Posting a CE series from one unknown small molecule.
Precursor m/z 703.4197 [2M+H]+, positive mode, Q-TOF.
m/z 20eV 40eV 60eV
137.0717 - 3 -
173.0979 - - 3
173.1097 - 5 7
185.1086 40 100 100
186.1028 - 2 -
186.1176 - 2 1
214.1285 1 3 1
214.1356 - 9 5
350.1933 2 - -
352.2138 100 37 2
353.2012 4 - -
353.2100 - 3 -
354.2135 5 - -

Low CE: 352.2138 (C20H26N5O+) most intense. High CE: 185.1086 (C12H13N2+) most intense.
- Formula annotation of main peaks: 352.2138 C20H26N5O+, 185.1086 C12H13N2+
- From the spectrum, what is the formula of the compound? C20H25N5O
- Give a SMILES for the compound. Cc1nn(-c2ccccc2)c(C)c1CNCC1CCOC1c1cn[nH]c1
